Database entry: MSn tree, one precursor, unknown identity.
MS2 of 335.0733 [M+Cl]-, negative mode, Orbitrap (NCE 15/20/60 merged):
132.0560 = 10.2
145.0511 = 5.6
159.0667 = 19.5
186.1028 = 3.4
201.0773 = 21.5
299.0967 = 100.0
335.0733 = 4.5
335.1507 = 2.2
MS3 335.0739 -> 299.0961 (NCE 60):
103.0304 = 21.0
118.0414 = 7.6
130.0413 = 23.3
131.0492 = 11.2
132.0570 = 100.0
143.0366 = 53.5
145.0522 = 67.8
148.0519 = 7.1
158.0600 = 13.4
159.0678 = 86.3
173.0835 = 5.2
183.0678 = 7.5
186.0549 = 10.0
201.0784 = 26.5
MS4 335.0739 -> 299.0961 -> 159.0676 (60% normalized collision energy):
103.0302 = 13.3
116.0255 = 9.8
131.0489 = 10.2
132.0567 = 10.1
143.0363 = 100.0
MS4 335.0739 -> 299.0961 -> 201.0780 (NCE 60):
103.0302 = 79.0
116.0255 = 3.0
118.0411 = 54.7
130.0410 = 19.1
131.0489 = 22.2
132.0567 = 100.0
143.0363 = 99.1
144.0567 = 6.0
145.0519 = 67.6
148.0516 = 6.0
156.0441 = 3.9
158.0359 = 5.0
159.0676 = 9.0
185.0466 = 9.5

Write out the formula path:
C15H16ClN4OS- -(ClH)-> C15H15N4OS- -(C7H8OS)-> C8H7N4-
C15H16ClN4OS- -(ClH)-> C15H15N4OS- -(C5H6S)-> C10H9N4O-
Question: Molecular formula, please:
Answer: C15H16N4OS
Question: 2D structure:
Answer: c1(CC(C)(O)CNc2ncnc3cnccc23)ccsc1
